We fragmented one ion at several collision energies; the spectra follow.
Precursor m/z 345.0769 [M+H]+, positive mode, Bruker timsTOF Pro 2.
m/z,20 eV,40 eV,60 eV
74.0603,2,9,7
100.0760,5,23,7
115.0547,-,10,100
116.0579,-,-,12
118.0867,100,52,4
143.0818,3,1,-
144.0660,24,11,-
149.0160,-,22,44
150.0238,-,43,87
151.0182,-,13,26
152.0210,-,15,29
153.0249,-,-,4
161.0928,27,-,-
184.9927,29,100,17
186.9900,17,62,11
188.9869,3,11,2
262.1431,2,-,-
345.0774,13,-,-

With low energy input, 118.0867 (C5H12NO2+) is the prominent product ion; with high energy input, 115.0547 (C9H7+) is.
For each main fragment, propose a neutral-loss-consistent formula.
184.9927 C9H7Cl2+; 161.0928 C6H13N2O3+; 150.0238 C9H7Cl+; 149.0160 C9H6Cl+; 144.0660 C6H10NO3+; 118.0867 C5H12NO2+; 115.0547 C9H7+; 100.0760 C5H10NO+
What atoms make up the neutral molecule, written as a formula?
C15H18Cl2N2O3
In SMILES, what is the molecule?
O=C(NC1CCc2c1ccc(Cl)c2Cl)N1CCOC(CO)C1
